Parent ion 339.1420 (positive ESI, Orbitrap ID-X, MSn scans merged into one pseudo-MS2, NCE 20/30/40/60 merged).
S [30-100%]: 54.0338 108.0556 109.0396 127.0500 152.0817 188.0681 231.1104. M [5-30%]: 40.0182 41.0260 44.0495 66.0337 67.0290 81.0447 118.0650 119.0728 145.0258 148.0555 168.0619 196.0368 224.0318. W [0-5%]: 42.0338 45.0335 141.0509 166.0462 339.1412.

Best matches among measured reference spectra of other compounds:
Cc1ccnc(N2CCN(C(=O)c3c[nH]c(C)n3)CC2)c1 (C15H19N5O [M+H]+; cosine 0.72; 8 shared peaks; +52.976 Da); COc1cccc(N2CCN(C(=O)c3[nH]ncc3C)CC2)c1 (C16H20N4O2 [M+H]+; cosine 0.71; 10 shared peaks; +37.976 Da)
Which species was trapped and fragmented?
[M+H]+
Theoretical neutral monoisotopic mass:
338.1354
Formulas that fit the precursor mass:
C14H22N6S2 (0.0 ppm), C21H22O2S (+2.0 ppm), C16H17F3N4O (-2.1 ppm), C13H23F5O2S (+2.5 ppm), C11H20F2N6O2S (+3.2 ppm); 29 CHNOPSFCl formulas within 5 ppm
Which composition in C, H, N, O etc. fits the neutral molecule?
C16H17F3N4O
For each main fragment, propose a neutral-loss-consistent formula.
231.1104 C11H14F3N2+; 188.0681 C9H9F3N+; 108.0556 C5H6N3+
Precursor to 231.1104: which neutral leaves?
C5H4N2O
Suggested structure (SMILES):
c1(C(=O)N2CCN(c3cccc(C(F)(F)F)c3)CC2)cnc(C)[nH]1
